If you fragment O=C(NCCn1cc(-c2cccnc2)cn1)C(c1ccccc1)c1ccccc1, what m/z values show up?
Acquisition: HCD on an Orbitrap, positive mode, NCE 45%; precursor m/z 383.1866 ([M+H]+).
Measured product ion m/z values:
146.071,100 "C8H8N3+"
167.086,67 "C13H11+"
238.123,20 "C16H16NO+"
189.113,16 "C10H13N4+"
383.187,5 "C24H23N4O+"
132.081,3 "C9H10N+"
159.079,3 "C9H9N3+"
44.049,2 "C2H6N+"
